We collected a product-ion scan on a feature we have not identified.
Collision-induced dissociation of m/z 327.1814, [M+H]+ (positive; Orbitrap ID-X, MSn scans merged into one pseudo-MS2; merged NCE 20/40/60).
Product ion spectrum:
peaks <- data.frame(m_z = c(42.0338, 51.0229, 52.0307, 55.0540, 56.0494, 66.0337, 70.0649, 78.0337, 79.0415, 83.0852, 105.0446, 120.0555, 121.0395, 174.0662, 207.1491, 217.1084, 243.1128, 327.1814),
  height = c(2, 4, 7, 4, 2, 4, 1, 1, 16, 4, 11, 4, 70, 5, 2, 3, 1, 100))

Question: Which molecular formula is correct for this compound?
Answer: C18H22N4O2
Question: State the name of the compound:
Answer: 2-CYCLOPENTYL-1-{3-[3-(PYRIDIN-4-YL)-1,2,4-OXADIAZOL-5-YL]PYRROLIDIN-1-YL}ETHAN-1-ONE
Question: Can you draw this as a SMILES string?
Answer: O=C(CC1CCCC1)N1CCC(c2nc(-c3ccncc3)no2)C1
